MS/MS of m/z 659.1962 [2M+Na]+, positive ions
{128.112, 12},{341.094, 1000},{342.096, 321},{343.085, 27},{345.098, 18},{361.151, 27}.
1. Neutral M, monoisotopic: 318.1038
2. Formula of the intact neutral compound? C16H18N2O3S
3. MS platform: Bruker timsTOF Pro 2
4. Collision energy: 20/40/60 eV combined
5. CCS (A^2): 244.6
